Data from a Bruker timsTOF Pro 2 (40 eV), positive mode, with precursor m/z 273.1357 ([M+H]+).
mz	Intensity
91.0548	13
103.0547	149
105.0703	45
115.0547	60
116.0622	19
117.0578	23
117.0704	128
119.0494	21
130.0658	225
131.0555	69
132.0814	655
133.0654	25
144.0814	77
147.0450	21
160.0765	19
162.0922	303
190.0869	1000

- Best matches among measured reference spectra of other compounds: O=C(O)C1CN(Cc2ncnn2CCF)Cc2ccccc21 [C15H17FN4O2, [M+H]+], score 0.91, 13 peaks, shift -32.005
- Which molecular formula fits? C14H16N4O2
- MS2 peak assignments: 190.0869 C11H12NO2+, 162.0922 C10H12NO+, 132.0814 C9H10N+
- Annotation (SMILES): Cn1cnnc1CN1Cc2ccccc2C(C(=O)O)C1
